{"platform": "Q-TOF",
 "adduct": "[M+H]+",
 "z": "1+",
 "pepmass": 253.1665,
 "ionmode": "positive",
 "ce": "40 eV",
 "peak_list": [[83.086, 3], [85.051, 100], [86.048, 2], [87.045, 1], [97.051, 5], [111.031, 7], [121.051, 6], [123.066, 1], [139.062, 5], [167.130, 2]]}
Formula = C12H20N4O2
Smiles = C1CCCCC1n1cnc(NC(=O)CCOC)n1
